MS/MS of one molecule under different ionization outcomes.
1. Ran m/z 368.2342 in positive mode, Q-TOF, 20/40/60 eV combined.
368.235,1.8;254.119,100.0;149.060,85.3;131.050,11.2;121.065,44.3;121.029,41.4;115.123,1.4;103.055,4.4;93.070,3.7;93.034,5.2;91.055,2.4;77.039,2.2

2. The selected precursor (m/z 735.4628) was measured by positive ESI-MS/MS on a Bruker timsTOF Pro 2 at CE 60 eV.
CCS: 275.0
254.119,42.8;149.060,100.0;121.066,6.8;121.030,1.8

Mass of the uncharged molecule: 367.2269 from 368.2342 as [M+H]+, 367.2278 from 735.4628 as [2M+H]+.
Question: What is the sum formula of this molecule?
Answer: C22H29N3O2
Question: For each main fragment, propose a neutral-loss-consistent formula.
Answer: from the [M+H]+ precursor, 254.119 C16H16NO2+; 149.060 C9H9O2+; 131.050 C9H7O+; 121.065 C8H9O+; 121.029 C7H5O2+
Question: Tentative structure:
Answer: CCOc1ccccc1C(=O)Nc1ccc(CN2CCN(CC)CC2)cc1
